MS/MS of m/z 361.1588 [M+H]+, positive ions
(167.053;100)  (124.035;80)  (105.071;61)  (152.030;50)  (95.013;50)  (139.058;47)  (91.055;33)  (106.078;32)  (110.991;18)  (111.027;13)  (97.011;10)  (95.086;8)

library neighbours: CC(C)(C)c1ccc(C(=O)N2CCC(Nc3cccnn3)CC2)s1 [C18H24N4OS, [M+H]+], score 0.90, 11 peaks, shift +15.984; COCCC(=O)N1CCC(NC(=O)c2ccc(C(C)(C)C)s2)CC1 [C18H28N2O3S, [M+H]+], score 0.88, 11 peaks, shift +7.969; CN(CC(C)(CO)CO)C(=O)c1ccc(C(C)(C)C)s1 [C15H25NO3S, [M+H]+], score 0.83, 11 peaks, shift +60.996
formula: C19H24N2O3S
smiles: CC(C)(C)c1ccc(C(=O)NC2CCN(C(=O)c3ccoc3)CC2)s1
instrument: Bruker timsTOF Pro 2
collision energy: 60 eV
ccs: 190.0
